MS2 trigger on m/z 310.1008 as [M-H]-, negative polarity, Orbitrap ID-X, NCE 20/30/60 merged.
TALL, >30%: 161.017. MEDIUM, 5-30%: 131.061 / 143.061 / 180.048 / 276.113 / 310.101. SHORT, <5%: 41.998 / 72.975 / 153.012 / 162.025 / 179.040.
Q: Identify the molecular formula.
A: C17H17N3OS
Q: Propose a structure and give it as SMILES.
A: O=C(CSCc1nc2ccccc2[nH]1)NCc1ccccc1
